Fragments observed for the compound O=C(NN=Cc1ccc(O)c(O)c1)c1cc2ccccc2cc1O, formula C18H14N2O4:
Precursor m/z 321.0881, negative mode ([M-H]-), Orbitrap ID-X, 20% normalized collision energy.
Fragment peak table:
M/Z Abund Annotation
134.0247 0.29 C7H4NO2-
186.0558 0.22 C11H8NO2-
321.0866 1.00 C18H13N2O4-
